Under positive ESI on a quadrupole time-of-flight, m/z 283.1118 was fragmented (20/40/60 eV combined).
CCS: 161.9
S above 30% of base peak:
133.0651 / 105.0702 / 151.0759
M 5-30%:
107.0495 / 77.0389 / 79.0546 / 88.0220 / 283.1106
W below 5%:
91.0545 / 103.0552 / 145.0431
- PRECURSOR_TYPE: [M+H]+
- Which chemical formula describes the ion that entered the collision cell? C13H19N2O3S+
- Main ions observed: 151.0759 C9H11O2+, 133.0651 C9H9O+, 107.0495 C7H7O+, 105.0702 C8H9+, 77.0389 C6H5+
- Formula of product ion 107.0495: C7H7O+
- Any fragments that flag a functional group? 91.0545 = benzyl/tropylium; 77.0389 = phenyl
- State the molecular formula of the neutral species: C13H18N2O3S
- Putative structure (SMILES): O=C(NCc1ccccc1OCCO)C1CSCN1
- What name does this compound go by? (4S)-N-{[2-(2-hydroxyethoxy)phenyl]methyl}-1,3-thiazolidine-4-carboxamide
